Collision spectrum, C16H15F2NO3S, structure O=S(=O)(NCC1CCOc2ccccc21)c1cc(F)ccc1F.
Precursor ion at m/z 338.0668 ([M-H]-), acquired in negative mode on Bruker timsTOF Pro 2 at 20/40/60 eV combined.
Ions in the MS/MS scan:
77.966 : 7, 93.015 : 11, 95.030 : 2, 113.021 : 29, 128.032 : 8, 133.066 : 7, 158.992 : 5, 171.987 : 3, 176.983 : 8, 191.994 : 42, 318.060 : 9, 338.067 : 100
CCS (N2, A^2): 174.1
